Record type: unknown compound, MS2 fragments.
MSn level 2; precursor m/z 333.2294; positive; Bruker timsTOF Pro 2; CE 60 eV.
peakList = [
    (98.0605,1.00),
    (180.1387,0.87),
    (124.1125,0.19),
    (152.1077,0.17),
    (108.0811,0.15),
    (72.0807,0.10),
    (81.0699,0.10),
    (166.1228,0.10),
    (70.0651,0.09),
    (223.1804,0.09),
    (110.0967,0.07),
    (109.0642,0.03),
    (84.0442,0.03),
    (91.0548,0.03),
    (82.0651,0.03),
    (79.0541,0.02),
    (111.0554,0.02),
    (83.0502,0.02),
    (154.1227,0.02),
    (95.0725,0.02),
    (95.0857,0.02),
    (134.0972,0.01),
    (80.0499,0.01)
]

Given [M+H]+, one obtains M = 333.2294 - 1.0073 = 332.2221 Da.
Candidates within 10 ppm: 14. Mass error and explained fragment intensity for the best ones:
C15H29FN4O3 -0.7 ppm, 98%
C18H28N4O2 +2.7 ppm, 99%
C11H25FN10O +7.3 ppm, 99%
C15H32N4O2S -7.4 ppm, 98%
Tie-break: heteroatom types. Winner C18H28N4O2 (+2.7 ppm, RDBE 7); runner-up C11H25FN10O needs more element kinds.
Working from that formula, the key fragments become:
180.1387 C11H18NO+, loss of C7H11N3O
152.1077 C9H14NO+, loss of C9H15N3O
124.1125 C8H14N+, loss of C10H15N3O2
108.0811 C7H10N+, loss of C11H19N3O2
98.0605 C5H8NO+, loss of C13H21N3O
81.0699 C6H9+, loss of C12H20N4O2
72.0807 C4H10N+, loss of C14H19N3O2
Annotated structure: 2-{1-[1-(4-hydroxy-6-methylpyrimidin-2-yl)ethyl]piperidin-4-yl}-1-(pyrrolidin-1-yl)ethan-1-one (C18H28N4O2), Cc1cc(O)nc(C(C)N2CCC(CC(=O)N3CCCC3)CC2)n1
